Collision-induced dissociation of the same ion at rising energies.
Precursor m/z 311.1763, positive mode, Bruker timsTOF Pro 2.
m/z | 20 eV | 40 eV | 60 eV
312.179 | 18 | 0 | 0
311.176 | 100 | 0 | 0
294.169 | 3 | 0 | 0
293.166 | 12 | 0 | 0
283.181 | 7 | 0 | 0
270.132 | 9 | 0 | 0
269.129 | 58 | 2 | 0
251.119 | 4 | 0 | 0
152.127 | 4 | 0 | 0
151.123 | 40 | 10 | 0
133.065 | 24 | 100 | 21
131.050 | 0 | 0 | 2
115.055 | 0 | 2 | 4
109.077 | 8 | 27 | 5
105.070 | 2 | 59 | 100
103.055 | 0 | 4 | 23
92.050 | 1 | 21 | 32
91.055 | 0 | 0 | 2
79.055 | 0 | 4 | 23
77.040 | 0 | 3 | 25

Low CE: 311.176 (C19H23N2O2+) most intense. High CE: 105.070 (C8H9+) most intense.
- What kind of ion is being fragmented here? [M+H]+
- Identify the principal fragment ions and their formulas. 293.166 C19H21N2O+; 269.129 C16H17N2O2+; 151.123 C9H15N2+; 133.065 C9H9O+; 109.077 C6H9N2+; 105.070 C8H9+; 103.055 C8H7+; 92.050 C6H6N+
- Elemental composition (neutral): C19H22N2O2
- Proposed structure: c1(CN(C(=O)C2CCc3ccccc3O2)C(C)C)ccccn1
- Give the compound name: N-(propan-2-yl)-N-[(pyridin-2-yl)methyl]-3,4-dihydro-2H-1-benzopyran-2-carboxamide
